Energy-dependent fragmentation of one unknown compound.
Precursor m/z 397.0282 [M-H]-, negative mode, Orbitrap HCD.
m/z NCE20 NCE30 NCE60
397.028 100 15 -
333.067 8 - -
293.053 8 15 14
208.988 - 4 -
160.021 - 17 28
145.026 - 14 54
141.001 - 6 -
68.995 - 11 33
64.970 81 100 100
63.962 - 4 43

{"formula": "C17H13F3N2O2S2", "smiles": "C(F)(F)(F)c1ccccc1S(=O)(=O)NCc1ccnc(-c2ccsc2)c1"}
